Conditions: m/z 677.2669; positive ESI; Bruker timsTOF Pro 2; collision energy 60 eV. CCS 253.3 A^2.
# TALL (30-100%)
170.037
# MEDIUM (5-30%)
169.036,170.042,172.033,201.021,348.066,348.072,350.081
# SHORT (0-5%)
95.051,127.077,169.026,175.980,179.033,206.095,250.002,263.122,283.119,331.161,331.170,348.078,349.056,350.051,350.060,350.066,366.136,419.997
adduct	[2M+Na]+
neutral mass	327.1383
formula	C18H18FN3O2
precursor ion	C36H36F2N6NaO4+
smiles	N1(C(=O)c2ccc(C(N)=O)nc2)CCC(Cc2ccc(F)cc2)C1
name	5-{3-[(4-fluorophenyl)methyl]pyrrolidine-1-carbonyl}pyridine-2-carboxamide
